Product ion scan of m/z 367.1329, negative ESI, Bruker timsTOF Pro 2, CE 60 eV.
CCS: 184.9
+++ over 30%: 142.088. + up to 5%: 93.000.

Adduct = [M-H]-
Candidate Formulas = C17H24N2O5S (-1.1 ppm), C13H26ClN4O4P (+5.9 ppm), C10H24ClF3N6OS (+7.8 ppm), C15H27ClFN2O3P (-8.2 ppm), C12H21F5N2O5 (+8.5 ppm); 100 CHNOPSFCl formulas within 10 ppm
Formula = C17H24N2O5S
Smiles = O=C(NC(CS(C)(=O)=O)c1ccccc1)N1CCCC(CC(=O)O)C1
Name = 2-{1-[(2-methanesulfonyl-1-phenylethyl)carbamoyl]piperidin-3-yl}acetic acid
